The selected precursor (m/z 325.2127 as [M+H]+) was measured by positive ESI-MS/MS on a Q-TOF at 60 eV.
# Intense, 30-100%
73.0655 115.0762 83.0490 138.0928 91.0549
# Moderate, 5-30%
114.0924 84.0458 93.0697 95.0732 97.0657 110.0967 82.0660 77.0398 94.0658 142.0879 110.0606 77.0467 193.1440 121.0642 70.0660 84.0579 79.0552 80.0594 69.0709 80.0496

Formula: C17H28N2O4
Groups: ester, amide, lactam
Smiles: CC(C)(CC(=O)NC1CCC(=O)NC1C1CC1)CC(=O)OCC
Name: ethyl 4-[(2-cyclopropyl-6-oxopiperidin-3-yl)carbamoyl]-3,3-dimethylbutanoate
